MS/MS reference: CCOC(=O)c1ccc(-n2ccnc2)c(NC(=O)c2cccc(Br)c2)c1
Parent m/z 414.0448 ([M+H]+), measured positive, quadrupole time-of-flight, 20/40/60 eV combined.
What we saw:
+++ [above 30% of base peak]	154.9496 / 182.9446 / 368.0034 / 414.0455
